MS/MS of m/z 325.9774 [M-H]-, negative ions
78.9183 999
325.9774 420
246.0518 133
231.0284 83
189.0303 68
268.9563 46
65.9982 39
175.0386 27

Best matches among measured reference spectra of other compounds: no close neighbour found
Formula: C11H10BrN3O4
Assigned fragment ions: 246.0518 C11H8N3O4-, 231.0284 C10H5N3O4-, 78.9183 Br-
Report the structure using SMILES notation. Cn1c(NC(=O)c2ccc(Br)o2)cc(=O)n(C)c1=O
Which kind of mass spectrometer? Orbitrap ID-X, MSn scans merged into one pseudo-MS2
Which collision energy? stepped or merged NCE 20/30/40/60
